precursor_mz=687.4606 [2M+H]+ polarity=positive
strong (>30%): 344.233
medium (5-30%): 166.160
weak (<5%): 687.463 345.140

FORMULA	C20H29N3O2
FRAGMENTS	344.233 C20H30N3O2+, 166.160 C11H20N+
SMILES	CCc1c(C(=O)N(C)C2C3CC4CC(C3)CC2C4)[nH]c(C)c1C(N)=O
INSTRUMENT	Bruker timsTOF Pro 2
COLLISION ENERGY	20 eV
CCS	261.0
